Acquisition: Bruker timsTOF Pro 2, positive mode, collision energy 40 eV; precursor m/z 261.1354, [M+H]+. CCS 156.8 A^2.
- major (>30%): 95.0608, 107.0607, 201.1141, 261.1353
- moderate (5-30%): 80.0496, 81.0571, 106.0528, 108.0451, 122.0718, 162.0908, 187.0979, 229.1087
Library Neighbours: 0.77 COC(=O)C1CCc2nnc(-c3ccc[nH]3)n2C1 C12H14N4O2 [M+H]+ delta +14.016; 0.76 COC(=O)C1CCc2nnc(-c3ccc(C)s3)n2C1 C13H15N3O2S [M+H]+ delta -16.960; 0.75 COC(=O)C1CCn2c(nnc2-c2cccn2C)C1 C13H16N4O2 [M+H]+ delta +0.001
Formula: C13H16N4O2
Fragments: 201.1141 C11H13N4+; 122.0718 C6H8N3+; 107.0607 C6H7N2+
Rdbe: 8
Name: methyl 3-(1-methyl-1H-pyrrol-2-yl)-5H,6H,7H,8H-[1,2,4]triazolo[4,3-a]pyridine-6-carboxylate
Smiles: c1cc(-c2nnc3n2CC(C(=O)OC)CC3)n(C)c1
